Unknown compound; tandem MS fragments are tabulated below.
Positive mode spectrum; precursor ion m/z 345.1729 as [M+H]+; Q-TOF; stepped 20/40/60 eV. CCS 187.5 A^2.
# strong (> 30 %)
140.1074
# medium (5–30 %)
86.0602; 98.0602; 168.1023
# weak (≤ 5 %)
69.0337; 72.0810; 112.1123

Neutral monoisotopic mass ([M+H]+): 345.1729 - 1.0073 = 344.1656 Da
Accurate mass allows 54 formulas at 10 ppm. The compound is C18H21FN4O2 (+2.2 ppm, 10 rings plus double bonds).
How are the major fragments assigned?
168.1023 C9H14NO2+, loss of C9H8FN3
140.1074 C8H14NO+, loss of C10H8FN3O
98.0602 C5H8NO+, loss of C13H14FN3O
86.0602 C4H8NO+, loss of C14H14FN3O
Rough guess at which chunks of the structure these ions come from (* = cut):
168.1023 *C(=O)C(C(C)C)N1CCCC1=O
140.1074 *C(C(C)C)N1CCCC1=O
86.0602 *N1CCCC1=O
It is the C18H21FN4O2 compound drawn as CC(C)C(C(=O)Nc1ccc(-n2cccn2)c(F)c1)N1CCCC1=O.
